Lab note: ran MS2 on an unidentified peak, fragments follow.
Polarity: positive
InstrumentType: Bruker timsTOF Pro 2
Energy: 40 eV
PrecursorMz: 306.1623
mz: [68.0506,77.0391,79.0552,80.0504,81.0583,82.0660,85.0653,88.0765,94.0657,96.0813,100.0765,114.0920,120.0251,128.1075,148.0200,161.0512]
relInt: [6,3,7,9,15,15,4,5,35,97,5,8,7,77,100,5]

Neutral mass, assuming [M+H]+: 306.1623 - 1.0073 = 305.1550 Da.
formula_candidates=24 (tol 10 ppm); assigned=C16H20FN3O2; error=+3.5 ppm; rdbe=8
How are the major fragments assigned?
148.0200 C8H3FNO+, loss of C8H18N2O
128.1075 C7H14NO+, loss of C9H7FN2O
96.0813 C6H10N+, loss of C10H11FN2O2
94.0657 C6H8N+, loss of C10H13FN2O2
82.0660 C5H8N+, loss of C11H13FN2O2
Substructure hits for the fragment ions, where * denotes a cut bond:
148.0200 *C(=O)c1ccc(F)c(C#N)c1
128.1075 *CC1CC(OC)CN1C
96.0813 *CC1CC(*)CN1C
94.0657 *CC1CC(*)CN1C
Match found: C16H20FN3O2 / COC1CC(CN(C)C(=O)c2ccc(F)c(C#N)c2)N(C)C1
